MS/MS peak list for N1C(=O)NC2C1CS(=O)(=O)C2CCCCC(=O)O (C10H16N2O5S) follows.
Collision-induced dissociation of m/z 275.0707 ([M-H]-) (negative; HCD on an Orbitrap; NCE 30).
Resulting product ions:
<pre>
168.102	100.0
150.092	90.0
232.064	23.8
188.074	21.5
115.076	19.2
41.998	17.8
194.081	14.7
214.053	11.8
</pre>
